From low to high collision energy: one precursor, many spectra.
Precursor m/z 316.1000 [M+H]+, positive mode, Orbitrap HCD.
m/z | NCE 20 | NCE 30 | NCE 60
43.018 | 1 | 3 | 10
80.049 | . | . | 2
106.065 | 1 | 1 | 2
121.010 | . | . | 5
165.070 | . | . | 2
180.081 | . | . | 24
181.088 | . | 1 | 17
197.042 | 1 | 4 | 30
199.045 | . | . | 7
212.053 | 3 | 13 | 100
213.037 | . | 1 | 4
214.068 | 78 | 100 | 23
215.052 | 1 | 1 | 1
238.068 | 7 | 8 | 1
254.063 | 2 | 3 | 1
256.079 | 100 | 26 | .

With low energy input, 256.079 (C15H14NOS+) is the prominent product ion; with high energy input, 212.053 (C13H10NS+) is.
fragments: 256.079 C15H14NOS+; 214.068 C13H12NS+; 212.053 C13H10NS+; 197.042 C13H9S+
formula: C17H17NO3S
smiles: CC(=O)Nc1ccc(Sc2ccccc2COC(C)=O)cc1
name: 2-{[4-(acetylamino)phenyl]sulfanyl}benzyl acetate
